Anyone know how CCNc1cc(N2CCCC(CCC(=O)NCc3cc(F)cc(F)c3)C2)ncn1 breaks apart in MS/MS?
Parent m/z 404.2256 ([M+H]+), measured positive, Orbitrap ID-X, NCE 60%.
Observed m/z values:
         No.     Peak m/z  rel_int (%)   Annotation
---------------------------------------------------
           1     217.1449          100    C12H17N4+
           2     127.0351           31      C7H5F2+
           3     151.0976           17     C7H11N4+
           4     261.1712           10   C14H21N4O+
           5     139.0976           10     C6H11N4+
           6     177.1135            9     C9H13N4+
           7     205.1449            7    C11H17N4+
           8      95.0601            6
           9      95.0852            5       C7H11+
          10     173.1074            5    C11H13N2+
          11      67.0538            4        C5H7+
          12     123.0798            4      C8H11O+
          13      57.0444            4
          14     233.1391            4   C12H17N4O+
          15      55.0540            4        C4H7+
          16     165.1130            3     C8H13N4+
          17     189.1134            3    C10H13N4+
          18     233.1769            3
